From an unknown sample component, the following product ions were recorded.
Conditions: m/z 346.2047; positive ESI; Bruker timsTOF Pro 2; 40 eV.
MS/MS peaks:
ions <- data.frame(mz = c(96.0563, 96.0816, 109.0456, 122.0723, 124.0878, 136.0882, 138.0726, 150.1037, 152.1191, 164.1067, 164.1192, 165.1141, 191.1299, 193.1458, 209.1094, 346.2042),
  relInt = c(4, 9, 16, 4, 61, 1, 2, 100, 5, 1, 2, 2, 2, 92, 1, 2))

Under [M+H]+, neutral M equals 346.2047 - 1.0073 = 345.1974 Da.
Of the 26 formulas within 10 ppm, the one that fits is C18H24FN5O (+2.7 ppm, RDBE 9).
Peak-by-peak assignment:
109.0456 C7H6F+, loss of C11H19N5O; fluorobenzyl
96.0816 C6H10N+, loss of C12H15FN4O
Pretty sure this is CCn1cnnc1C1CCCN(CC(=O)NCc2ccc(F)cc2)C1 - formula checks out as C18H24FN5O.
